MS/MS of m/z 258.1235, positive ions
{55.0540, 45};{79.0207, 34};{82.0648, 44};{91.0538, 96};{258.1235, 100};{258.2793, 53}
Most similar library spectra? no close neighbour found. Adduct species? [M+H-H2O]+. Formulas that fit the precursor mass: C14H17N3O3 (-0.7 ppm), C9H18ClN7O (+2.4 ppm), C9H17F4N3O2 (+4.0 ppm); 10 CHNOPSFCl formulas within 5 ppm. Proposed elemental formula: C14H17N3O3. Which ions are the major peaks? 91.0538 C7H7+; 82.0648 C5H8N+; 55.0540 C4H7+. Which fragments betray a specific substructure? 91.0538 = benzyl/tropylium. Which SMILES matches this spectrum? N1(OCc2ccccc2)C(=O)N2CC1CCC2C(N)=O. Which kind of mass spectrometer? Orbitrap ID-X. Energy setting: stepped or merged NCE 20/30/60.
